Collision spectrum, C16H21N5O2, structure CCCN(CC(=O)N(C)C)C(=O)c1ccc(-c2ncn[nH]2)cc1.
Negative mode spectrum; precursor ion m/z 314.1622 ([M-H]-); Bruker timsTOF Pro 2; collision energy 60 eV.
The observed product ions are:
{"msms": [[114.0347, 2], [115.0295, 19], [143.0487, 100, "C10H7O-"], [157.0647, 18, "C11H9O-"], [169.0516, 3, "C9H5N4-"], [183.0676, 3, "C10H7N4-"], [199.0619, 11, "C10H7N4O-"], [211.0613, 5, "C11H7N4O-"], [241.1092, 6, "C13H13N4O-"]]}
CCS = 185.7
